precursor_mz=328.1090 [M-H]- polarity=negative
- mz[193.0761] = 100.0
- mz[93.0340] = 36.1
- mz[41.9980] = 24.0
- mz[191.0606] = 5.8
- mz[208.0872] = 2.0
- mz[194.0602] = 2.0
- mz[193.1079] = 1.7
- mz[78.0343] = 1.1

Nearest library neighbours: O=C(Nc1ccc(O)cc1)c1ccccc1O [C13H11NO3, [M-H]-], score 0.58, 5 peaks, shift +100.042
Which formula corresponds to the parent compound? C20H15N3O2
Which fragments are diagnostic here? 41.9980 = cyanate
Assigned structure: O=C(NNc1c2ccccc2nc2ccccc12)c1ccc(O)cc1
Any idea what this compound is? N'-(acridin-9-yl)-4-hydroxybenzohydrazide
Which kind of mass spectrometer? Orbitrap ID-X
Collision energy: 60% (normalized)
